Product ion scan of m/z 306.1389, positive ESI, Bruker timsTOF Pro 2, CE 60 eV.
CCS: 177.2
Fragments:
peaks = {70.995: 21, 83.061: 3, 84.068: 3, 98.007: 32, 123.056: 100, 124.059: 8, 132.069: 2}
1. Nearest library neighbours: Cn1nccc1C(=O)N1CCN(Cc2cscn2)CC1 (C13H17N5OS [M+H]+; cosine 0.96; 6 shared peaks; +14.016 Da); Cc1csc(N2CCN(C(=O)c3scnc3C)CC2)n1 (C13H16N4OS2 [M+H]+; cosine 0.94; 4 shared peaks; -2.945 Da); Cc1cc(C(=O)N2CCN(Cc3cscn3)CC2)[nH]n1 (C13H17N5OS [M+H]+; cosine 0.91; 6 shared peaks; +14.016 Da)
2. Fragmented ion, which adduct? [M+H]+
3. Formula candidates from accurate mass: C14H19N5OS (+1.9 ppm), C12H24N3O2PS (-3.5 ppm), C9H19F4N5S (+6.2 ppm), C15H20N3O2P (+7.6 ppm); 28 CHNOPSFCl formulas within 10 ppm
4. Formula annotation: C14H19N5OS
5. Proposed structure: Cc1cc(C(=O)N2CCN(Cc3cscn3)CC2)n(C)n1
